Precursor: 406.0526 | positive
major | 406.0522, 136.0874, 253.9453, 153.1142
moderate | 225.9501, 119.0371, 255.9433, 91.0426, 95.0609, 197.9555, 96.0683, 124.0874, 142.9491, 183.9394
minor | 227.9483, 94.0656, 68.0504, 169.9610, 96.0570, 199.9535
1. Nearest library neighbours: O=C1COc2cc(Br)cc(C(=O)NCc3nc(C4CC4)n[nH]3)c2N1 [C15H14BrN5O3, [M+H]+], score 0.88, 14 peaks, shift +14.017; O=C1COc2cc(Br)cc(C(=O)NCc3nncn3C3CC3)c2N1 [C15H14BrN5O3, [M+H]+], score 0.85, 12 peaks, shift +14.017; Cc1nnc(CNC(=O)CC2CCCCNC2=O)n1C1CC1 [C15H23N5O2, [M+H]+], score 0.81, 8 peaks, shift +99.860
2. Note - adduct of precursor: [M+H]+
3. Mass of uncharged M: 405.0437
4. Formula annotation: C16H16BrN5O3
5. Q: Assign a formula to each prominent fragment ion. 253.9453 C9H5BrNO3+; 225.9501 C8H5BrNO2+; 197.9555 C7H5BrNO+; 153.1142 C7H13N4+; 142.9491 C5H4Br+; 136.0874 C7H10N3+; 124.0874 C6H10N3+; 119.0371 C5H3N4+
6. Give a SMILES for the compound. n1c(C2CC2)nn(C)c1CNC(=O)c1cc(Br)cc2c1NC(=O)CO2
7. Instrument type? Bruker timsTOF Pro 2
8. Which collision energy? stepped 20/40/60 eV
